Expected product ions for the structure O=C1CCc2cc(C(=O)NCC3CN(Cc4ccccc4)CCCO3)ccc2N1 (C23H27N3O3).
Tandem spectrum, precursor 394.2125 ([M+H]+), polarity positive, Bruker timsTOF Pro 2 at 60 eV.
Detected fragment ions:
| m/z | rel. int. |
|---|---|
| 91.0549 | 44 |
| 104.0500 | 4 |
| 117.0579 | 7 |
| 118.0657 | 31 |
| 146.0610 | 30 |
| 174.0560 | 100 |
Ion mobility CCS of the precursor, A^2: 200.9
